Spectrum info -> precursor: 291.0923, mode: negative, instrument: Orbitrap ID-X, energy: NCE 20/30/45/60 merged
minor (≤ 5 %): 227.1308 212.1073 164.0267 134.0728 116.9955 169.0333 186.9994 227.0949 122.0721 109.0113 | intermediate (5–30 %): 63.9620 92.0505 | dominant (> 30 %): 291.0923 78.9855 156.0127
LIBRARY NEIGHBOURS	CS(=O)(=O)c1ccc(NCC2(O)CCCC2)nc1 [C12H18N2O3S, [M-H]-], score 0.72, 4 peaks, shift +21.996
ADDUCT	[M-H]-
FORMULA	C13H16N4O2S
SMILES	c1c(CC)ncnc1NCc1ccc(S(C)(=O)=O)nc1
